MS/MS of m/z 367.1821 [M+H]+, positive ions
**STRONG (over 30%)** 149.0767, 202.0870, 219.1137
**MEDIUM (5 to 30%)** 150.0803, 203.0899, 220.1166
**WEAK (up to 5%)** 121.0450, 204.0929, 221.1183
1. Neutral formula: C22H23FN2O2
2. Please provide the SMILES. N(C(=O)c1cccc(CN2CCCC2=O)c1)C1(c2ccc(F)cc2)CCC1
3. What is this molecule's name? N-[1-(4-fluorophenyl)cyclobutyl]-3-[(2-oxopyrrolidin-1-yl)methyl]benzamide
4. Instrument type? Bruker timsTOF Pro 2
5. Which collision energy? 20 eV
6. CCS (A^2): 187.1
